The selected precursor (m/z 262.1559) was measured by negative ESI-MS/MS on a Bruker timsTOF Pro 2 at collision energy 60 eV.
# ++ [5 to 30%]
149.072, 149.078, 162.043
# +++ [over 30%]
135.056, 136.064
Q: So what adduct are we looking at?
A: [M-H]-
Q: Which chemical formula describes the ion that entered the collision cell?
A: C14H20N3O2-
Q: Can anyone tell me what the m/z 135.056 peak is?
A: C7H7N2O-
Q: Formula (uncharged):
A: C14H21N3O2
Q: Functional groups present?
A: amide; pyrimidine
Q: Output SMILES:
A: C(Cc1c(C)nc(C)[nH]c1=O)C(=O)NC(C)C1CC1
Q: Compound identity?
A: N-(1-cyclopropylethyl)-3-(2,4-dimethyl-6-oxo-1,6-dihydropyrimidin-5-yl)propanamide
